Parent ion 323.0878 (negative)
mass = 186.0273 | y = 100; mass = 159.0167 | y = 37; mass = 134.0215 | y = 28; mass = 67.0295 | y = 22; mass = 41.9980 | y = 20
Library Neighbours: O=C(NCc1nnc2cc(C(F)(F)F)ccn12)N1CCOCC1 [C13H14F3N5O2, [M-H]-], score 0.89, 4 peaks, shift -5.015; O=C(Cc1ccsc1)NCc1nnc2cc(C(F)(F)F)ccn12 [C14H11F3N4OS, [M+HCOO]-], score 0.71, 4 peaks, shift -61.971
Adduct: [M-H]-
Candidate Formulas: C13H11F3N6O (+1.3 ppm), C15H17FN2O3S (+2.1 ppm), C12H16ClF3N4O (-4.3 ppm); 37 CHNOPSFCl formulas within 5 ppm
Formula: C13H11F3N6O
Fragments: 67.0295 C3H3N2-; 41.9980 CNO-
Groups: amide, pyridine, imidazole, trifluoromethyl
Smiles: O=C(Cn1ccnc1)NCc1nnc2cc(C(F)(F)F)ccn12
Instrument: Orbitrap ID-X
Collision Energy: NCE 60
